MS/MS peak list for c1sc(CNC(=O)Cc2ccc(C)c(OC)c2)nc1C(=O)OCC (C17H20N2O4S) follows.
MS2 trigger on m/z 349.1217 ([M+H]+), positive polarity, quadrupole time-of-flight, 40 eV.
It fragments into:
Mass	INTENSITY
105.0707	8
111.9861	21
135.0810	100
141.0122	66
141.9988	21
170.0276	52
187.0541	14
246.0589	7
